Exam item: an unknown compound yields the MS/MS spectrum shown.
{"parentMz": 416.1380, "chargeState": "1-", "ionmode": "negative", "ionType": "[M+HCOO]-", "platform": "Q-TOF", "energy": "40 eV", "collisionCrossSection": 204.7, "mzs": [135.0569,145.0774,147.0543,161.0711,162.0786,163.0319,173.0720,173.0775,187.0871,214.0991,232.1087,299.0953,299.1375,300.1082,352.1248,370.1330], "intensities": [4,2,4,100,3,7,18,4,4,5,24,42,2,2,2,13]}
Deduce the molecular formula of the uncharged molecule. C20H22ClN3O2. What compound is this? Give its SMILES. NC(=O)CCNC(=O)c1cccc(NC2CC(c3ccccc3Cl)C2)c1.
